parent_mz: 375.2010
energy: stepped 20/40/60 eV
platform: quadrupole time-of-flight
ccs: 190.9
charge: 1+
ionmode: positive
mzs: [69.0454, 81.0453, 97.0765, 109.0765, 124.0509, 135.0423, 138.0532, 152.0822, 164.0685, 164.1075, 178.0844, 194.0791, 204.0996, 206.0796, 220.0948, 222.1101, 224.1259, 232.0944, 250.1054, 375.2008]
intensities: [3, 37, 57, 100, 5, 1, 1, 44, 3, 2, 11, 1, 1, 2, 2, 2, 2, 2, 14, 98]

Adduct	[M+H]+
Formula	C17H25F3N4O2
Smiles	CCn1cc(CNC(=O)N2CCC(C(F)(F)F)C3(CCOCC3)C2)cn1
